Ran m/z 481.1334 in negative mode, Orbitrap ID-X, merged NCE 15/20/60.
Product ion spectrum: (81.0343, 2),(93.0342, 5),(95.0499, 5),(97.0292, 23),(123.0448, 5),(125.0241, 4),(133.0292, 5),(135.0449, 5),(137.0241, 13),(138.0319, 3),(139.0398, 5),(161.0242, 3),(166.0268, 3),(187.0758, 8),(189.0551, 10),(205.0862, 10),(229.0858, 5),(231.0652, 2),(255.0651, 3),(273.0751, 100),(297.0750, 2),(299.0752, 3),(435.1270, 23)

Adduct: [M+HCOO]-
Precursor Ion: C22H25O12-
Formula: C21H24O10
Rdbe: 10
Class: Phenylpropanoids and polyketides > Flavonoids > Flavonoid glycosides
Groups: phenol, alcohol, glycoside, benzene ring
Smiles: OCC1OC(Oc2cc(O)c3c(c2)OC(c2ccc(O)cc2)C(O)C3)C(O)C(O)C1O
Reported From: Wisteria floribunda
